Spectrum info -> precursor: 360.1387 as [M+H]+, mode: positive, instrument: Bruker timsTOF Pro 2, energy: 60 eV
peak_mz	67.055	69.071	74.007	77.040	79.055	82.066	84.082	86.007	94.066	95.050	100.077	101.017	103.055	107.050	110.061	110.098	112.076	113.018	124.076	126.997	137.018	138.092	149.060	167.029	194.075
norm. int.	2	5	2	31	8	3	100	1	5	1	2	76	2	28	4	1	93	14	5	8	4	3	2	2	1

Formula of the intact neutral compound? C18H21N3O3S
Proposed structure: O=C(Nc1nccs1)C1CCCN(C(=O)CCOc2ccccc2)C1
